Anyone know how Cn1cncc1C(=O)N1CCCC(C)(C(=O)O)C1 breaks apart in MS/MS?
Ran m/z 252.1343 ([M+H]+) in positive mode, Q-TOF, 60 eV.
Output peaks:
Product m/z: 70.0658, 79.0551, 81.0456, 81.0710, 82.0529, 82.0651, 83.0608, 83.0734, 95.0609, 98.0968, 109.0400, 138.0661
int: 353, 268, 840, 171, 736, 168, 712, 174, 214, 868, 1000, 551
ann: C4H8N+, C6H7+, C4H5N2+, C6H9+, C4H6N2+, C5H8N+, C4H7N2+, C5H9N+, -, C6H12N+, C5H5N2O+, C6H8N3O+
Collision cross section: 156.4
